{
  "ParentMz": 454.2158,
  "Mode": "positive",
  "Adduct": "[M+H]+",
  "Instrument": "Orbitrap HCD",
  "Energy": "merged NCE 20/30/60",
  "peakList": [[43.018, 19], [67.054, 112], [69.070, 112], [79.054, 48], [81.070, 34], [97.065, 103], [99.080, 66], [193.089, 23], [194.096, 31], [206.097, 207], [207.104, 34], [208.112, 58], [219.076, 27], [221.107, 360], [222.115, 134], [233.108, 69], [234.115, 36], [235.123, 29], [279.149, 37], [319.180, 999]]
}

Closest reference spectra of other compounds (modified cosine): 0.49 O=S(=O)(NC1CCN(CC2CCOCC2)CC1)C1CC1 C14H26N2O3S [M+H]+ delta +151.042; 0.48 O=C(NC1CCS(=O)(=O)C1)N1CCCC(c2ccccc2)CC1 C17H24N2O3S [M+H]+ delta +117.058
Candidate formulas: C25H31N3O3S (-0.2 ppm), C13H31F3N7O5P (+2.0 ppm), C16H31F4N3O7 (-2.8 ppm); 76 CHNOPSFCl formulas within 5 ppm
What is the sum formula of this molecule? C25H31N3O3S
Label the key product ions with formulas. 319.180 C21H23N2O+; 221.107 C15H13N2+; 206.097 C15H12N+; 69.070 C5H9+; 67.054 C5H7+
Interpret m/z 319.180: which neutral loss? C4H9NO2S
Structure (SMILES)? O=S1(=O)CCN(Cc2cc(NCC3CCOCC3)c3[nH]c(-c4ccccc4)cc3c2)CC1
